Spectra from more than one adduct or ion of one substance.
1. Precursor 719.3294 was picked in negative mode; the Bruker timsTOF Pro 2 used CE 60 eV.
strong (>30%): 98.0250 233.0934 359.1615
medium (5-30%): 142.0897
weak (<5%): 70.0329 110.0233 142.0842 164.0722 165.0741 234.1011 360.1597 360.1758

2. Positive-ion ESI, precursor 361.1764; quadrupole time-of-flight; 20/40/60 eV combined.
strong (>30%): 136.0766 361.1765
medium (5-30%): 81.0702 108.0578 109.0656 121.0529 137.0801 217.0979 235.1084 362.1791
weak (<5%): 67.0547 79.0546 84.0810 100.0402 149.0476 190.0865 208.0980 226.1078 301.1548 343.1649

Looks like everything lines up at 360.1683 from 719.3294 as [2M-H]-; 360.1691 from 361.1764 as [M+H]+ neutral.
Empirical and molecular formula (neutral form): C19H24N2O5. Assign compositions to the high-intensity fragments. from the [2M-H]- precursor, 359.1615 C19H23N2O5-; 233.0934 C12H13N2O3-; 98.0250 C4H4NO2-. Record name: 2-{1-[1-(4-methoxyphenyl)-5-oxopyrrolidine-3-amido]cyclopentyl}acetic acid. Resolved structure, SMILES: COc1ccc(N2CC(C(=O)NC3(CC(=O)O)CCCC3)CC2=O)cc1.
